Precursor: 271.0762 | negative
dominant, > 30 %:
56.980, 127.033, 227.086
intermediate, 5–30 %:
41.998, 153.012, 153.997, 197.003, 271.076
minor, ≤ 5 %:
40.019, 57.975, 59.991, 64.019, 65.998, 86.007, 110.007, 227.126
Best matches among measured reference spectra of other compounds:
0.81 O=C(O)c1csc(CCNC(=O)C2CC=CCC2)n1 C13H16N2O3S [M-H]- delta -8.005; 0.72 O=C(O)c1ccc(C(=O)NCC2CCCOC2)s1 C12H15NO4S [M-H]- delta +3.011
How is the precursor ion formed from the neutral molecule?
[M-H]-
Formula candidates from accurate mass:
C11H16N2O4S (+1.5 ppm), C11H14ClFN4O (-2.0 ppm), C14H13ClN4 (+2.2 ppm), C9H18FO6P (+3.6 ppm), C9H21O5PS (-4.6 ppm); 20 CHNOPSFCl formulas within 5 ppm
What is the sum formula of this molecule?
C11H16N2O4S
Main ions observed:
227.086 C10H15N2O2S-; 197.003 C7H5N2O3S-; 127.033 C5H7N2S-
From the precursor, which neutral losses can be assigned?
CO2 (carbon dioxide) to 227.086
Report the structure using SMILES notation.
CC(C)(C)OC(=O)NCCc1nc(C(=O)O)cs1
Instrument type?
Orbitrap ID-X
Which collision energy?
merged NCE 15/20/60
